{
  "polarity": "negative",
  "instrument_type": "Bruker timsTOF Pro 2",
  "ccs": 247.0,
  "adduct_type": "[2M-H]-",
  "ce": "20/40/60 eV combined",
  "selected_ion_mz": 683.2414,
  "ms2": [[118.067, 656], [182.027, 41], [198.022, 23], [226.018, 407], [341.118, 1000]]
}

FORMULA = C15H22N2O5S
FRAGMENTS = 341.118 C15H21N2O5S-, 226.018 C9H8NO4S-, 182.027 C8H8NO2S-, 118.067 C8H8N-
GROUPS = carboxylic acid; methoxy; sulfonamide; benzene ring; piperidine
SMILES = c1ccc(CC(NS(=O)(=O)N2CCC(OC)CC2)C(=O)O)cc1
